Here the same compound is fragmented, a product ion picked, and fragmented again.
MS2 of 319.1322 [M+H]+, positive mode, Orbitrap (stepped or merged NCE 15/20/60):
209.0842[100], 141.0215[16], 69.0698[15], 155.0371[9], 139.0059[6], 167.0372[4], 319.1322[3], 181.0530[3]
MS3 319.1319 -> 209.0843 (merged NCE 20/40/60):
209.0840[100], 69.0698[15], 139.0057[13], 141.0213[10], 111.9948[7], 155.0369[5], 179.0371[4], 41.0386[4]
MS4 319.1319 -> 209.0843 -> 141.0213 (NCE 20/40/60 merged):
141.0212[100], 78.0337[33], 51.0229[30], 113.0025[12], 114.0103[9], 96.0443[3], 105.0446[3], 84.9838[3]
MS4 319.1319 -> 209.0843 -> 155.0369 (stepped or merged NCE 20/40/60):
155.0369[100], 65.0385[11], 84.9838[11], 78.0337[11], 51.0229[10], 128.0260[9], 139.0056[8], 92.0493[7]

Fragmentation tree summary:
C16H20ClN4O+ -(C5H6N2O)-> C11H14ClN2+ -(C5H8)-> C6H6ClN2+
C16H20ClN4O+ -(C5H6N2O)-> C11H14ClN2+ -(C4H6)-> C7H8ClN2+
{"formula": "C16H19ClN4O", "smiles": "Cc1ccc(OCC2CCN(c3ccncc3Cl)CC2)nn1"}
